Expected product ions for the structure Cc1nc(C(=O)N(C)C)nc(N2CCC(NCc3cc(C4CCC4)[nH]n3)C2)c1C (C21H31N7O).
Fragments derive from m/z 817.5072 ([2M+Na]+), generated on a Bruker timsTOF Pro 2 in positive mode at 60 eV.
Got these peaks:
286.1665/8 | 392.2198/3 | 420.2462/100 C21H31N7NaO+
